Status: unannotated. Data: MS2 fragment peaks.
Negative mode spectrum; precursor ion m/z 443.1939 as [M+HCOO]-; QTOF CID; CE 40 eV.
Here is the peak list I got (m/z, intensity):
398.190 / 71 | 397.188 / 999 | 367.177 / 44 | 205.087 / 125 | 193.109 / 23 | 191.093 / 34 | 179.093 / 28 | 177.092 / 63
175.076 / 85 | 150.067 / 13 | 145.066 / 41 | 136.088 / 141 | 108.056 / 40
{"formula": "C21H26N4O4", "smiles": "Cc1nnc2n1CC(C(=O)NCC1(c3ccc4c(c3)OCO4)CCOCC1)CC2"}
